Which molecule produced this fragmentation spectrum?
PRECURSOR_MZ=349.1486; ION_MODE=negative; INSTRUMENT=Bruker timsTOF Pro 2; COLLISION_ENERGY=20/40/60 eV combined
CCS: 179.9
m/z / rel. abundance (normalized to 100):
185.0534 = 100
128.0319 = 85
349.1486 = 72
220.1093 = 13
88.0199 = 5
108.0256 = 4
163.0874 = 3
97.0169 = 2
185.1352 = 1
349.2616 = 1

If [M-H]- is correct, the neutral compound is 349.1486 + 1.0073 = 350.1559 Da.
We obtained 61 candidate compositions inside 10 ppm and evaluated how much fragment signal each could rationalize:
C17H20F2N4O2 +1.3 ppm, 100%
C14H21F3N4O3 -2.0 ppm, 100%
C10H17F3N10O +5.7 ppm, 100%
Spectrum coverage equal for C17H20F2N4O2 and C14H21F3N4O3. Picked C17H20F2N4O2, +1.3 ppm, RDBE 9.
Annotated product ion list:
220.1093 C11H14N3O2-, loss of C6H5F2N
185.0534 C8H7F2N2O-, loss of C9H12N2O
163.0874 C9H11N2O-, loss of C8H8F2N2O
128.0319 C6H4F2N-, loss of C11H15N3O2
108.0256 C6H3FN-, loss of C11H16FN3O2
Likely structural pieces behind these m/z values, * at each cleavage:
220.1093 *C(=O)CNC(=O)CCc1c(C)nn(C)c1C
185.0534 *NCC(=O)Nc1ccc(F)c(F)c1
163.0874 *C(=O)CCc1c(C)nn(C)c1C
128.0319 *Nc1ccc(F)c(F)c1
This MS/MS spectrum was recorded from Cc1nn(C)c(C)c1CCC(=O)NCC(=O)Nc1ccc(F)c(F)c1, which has the formula C17H20F2N4O2.
